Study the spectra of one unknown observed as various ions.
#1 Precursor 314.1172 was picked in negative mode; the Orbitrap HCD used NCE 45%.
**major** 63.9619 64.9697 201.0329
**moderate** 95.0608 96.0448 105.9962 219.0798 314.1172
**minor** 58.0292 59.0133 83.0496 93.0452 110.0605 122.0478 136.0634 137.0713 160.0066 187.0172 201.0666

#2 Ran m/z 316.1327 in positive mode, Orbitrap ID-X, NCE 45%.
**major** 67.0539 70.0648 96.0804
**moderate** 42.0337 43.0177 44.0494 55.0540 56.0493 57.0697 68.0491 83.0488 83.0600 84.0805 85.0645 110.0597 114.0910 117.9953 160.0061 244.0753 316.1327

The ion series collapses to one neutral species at 315.1245 from 314.1172 as [M-H]-, 315.1254 from 316.1327 as [M+H]+.
formula	C13H21N3O4S
fragments	from the [M-H]- precursor, 219.0798 C8H15N2O3S-, 201.0329 C7H9N2O3S-, 105.9962 C2H4NO2S-, 64.9697 HO2S-, 63.9619 O2S-
smiles	Cc1noc(C)c1S(=O)(=O)NC1CN(C2CCOCC2)C1
